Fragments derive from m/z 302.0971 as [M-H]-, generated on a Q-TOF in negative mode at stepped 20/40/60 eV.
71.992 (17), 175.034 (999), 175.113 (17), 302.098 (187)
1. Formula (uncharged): C15H17N3O2S
2. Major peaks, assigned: 175.034 C9H7N2S-
3. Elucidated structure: O=C(Nc1ncc(-c2ccccc2)s1)NC1CCOCC1
